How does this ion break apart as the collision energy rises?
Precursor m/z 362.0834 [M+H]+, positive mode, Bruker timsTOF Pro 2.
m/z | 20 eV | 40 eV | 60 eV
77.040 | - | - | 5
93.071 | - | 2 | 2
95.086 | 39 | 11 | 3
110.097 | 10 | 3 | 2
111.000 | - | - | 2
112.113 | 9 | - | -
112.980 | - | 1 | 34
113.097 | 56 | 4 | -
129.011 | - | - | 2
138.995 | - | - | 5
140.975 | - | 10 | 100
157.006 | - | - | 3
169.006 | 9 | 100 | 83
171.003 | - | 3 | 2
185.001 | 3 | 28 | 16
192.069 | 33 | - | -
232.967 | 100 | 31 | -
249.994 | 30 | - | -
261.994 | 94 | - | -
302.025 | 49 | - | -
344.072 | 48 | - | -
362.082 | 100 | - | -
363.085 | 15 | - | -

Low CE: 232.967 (C8H6ClO4S+) most intense. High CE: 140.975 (C6H2ClO2+) most intense.
FRAGMENTS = 344.072 C15H19ClNO4S+, 302.025 C12H13ClNO4S+, 261.994 C9H9ClNO4S+, 249.994 C8H9ClNO4S+, 232.967 C8H6ClO4S+, 192.069 C7H14NO3S+, 169.006 C8H6ClO2+, 140.975 C6H2ClO2+
FORMULA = C15H20ClNO5S
SMILES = O=S(=O)(NCCC1CCCCO1)c1cc2c(cc1Cl)OCCO2
NAME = 7-chloro-N-[2-(oxan-2-yl)ethyl]-2,3-dihydro-1,4-benzodioxine-6-sulfonamide
